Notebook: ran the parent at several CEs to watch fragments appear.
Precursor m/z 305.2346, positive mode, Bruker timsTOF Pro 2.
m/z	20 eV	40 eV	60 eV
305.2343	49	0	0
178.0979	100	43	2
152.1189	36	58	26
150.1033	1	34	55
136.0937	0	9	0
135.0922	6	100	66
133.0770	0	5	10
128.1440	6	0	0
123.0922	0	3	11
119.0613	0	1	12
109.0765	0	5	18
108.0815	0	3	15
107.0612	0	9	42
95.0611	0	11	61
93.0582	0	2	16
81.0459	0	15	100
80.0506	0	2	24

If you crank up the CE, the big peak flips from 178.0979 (C9H12N3O+) to 81.0459 (C4H5N2+).
Q: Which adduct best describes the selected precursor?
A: [M+H]+
Q: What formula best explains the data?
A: C17H28N4O
Q: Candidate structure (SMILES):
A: CC1CCCCC1CNC(=O)N1CCC(c2ccn[nH]2)CC1
